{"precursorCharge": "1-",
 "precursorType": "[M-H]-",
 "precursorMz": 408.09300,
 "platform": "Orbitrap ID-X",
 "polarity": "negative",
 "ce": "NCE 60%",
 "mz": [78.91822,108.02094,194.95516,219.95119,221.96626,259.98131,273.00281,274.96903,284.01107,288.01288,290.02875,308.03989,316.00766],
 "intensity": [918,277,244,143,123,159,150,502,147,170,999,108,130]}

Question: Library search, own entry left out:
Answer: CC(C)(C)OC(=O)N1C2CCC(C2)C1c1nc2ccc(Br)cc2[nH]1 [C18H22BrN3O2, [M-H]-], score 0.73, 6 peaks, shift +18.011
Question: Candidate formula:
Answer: C18H24BrN3O3
Question: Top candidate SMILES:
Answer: CC(C)(C)OC(=O)N1C2CCC(C2)C1C(=O)Nc1ccc(Br)cc1N
